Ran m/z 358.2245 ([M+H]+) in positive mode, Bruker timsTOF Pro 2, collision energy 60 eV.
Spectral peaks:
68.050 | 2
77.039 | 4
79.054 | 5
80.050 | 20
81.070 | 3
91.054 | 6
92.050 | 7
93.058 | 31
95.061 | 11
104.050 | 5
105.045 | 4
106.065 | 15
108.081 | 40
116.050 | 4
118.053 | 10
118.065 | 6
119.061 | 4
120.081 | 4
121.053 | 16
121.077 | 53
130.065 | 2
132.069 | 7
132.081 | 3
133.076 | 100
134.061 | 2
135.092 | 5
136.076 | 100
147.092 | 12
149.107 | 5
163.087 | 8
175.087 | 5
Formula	C19H27N5O2
Smiles	CC(C)c1[nH]ccc1C(=O)NCC1CCC(=O)N(C)C1c1cnn(C)c1
